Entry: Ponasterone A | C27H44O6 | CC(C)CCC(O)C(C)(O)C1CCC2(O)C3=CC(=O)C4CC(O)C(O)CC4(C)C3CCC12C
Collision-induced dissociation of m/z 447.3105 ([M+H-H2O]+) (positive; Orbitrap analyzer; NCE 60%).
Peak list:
# m/z  intensity %  Annotation
55.0539  41  C4H7+
69.0696  29  C5H9+
81.0694  36  C6H9+
145.1008  36  C11H13+
283.1696  78  C19H23O2+
301.1802  100  C19H25O3+
